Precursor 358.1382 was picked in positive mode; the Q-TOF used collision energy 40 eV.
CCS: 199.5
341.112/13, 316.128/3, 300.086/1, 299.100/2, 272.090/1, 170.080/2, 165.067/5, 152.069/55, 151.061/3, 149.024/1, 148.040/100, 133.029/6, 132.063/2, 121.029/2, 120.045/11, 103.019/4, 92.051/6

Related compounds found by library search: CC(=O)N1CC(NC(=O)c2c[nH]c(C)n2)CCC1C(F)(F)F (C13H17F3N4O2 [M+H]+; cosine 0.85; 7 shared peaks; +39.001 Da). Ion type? [M+H]+. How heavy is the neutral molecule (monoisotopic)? 357.1300. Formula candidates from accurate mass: C16H18F3N3O3 (+2.5 ppm), C13H23Cl2F2N5 (+3.0 ppm), C10H20F5N3O5 (-3.9 ppm), C12H22F6NO2P (+4.7 ppm), C19H15N7O (-8.1 ppm); 76 CHNOPSFCl formulas within 10 ppm. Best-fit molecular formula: C16H18F3N3O3. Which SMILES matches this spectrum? CC(=O)N1CC(NC(=O)c2cccc(C(N)=O)c2)CCC1C(F)(F)F.
